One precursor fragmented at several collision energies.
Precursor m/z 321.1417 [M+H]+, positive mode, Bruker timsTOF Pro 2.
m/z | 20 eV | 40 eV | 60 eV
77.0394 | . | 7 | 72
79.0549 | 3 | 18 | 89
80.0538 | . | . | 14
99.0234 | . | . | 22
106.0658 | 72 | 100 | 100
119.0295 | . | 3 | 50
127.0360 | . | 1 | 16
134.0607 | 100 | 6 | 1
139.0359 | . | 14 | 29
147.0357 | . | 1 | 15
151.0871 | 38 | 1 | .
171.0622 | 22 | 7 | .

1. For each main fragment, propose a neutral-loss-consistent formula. 171.0622 C9H9F2O+; 151.0871 C8H11N2O+; 139.0359 C8H5F2+; 127.0360 C7H5F2+; 119.0295 C8H4F+
2. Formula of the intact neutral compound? C17H18F2N2O2
3. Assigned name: 3-cyclopropyl-N-[1-(3,4-difluorophenyl)-2-methoxyethyl]-1H-pyrrole-2-carboxamide
4. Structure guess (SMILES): COCC(NC(=O)c1[nH]ccc1C1CC1)c1ccc(F)c(F)c1
